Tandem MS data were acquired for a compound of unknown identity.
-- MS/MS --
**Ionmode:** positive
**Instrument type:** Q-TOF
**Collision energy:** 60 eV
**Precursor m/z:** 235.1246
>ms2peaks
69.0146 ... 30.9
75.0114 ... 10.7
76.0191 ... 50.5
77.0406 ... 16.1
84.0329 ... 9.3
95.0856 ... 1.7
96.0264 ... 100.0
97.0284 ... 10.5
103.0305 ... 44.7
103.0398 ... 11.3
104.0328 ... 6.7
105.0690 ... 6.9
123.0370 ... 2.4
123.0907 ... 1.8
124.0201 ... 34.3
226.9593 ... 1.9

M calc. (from [M+H-NH3]+): 235.1246 + 16.0193 = 251.1439 Da
Formula: C13H18FN3O, +1.9 ppm, RDBE 6 (one of 9 candidates at 10 ppm).
Major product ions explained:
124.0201 C6H3FNO+, loss of C7H13N
96.0264 C5H3FN+, loss of C8H13NO
84.0329 C3H4N2O+, loss of C10H12F
Annotation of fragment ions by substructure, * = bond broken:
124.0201 *C(=O)c1ccncc1F
96.0264 *c1ccncc1F
84.0329 *C(=O)NC(*)CN
Structure: NCC(NC(=O)c1ccncc1F)C1CCCC1 (C13H18FN3O).
